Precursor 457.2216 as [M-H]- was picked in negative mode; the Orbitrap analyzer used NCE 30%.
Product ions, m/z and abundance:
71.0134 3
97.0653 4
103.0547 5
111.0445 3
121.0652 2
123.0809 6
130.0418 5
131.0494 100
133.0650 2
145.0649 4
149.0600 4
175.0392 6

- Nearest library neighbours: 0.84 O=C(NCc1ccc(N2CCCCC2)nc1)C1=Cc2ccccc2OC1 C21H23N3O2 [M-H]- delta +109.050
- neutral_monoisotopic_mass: 458.2305
- What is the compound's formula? C26H34O7
- Ion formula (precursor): C26H33O7-
- Top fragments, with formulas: 175.0392 C10H7O3-, 131.0494 C9H7O-, 123.0809 C8H11O-
- Can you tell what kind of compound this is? Lipids and lipid-like molecules > Fatty Acyls > Fatty acids and conjugates
- What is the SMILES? C(=O)(C=CC=CC=CC=CC(=O)O)OC1CCC2(CO2)C(C2(C)OC2CC=C(C)C)C1OC
- Chemical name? fumagillin
- Primary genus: Aspergillus
